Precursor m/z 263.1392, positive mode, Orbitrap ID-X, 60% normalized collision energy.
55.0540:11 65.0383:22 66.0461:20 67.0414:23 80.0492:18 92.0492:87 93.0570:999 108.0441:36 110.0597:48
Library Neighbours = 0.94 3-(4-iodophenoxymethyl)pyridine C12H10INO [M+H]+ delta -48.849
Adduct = [M+H]+
Neutral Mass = 262.1317
Formula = C14H18N2O3
Fragments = 110.0597 C6H8NO+, 108.0441 C6H6NO+, 93.0570 C6H7N+, 92.0492 C6H6N+
Smiles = O=C(NOCc1cccnc1)C12CCCC1OCC2
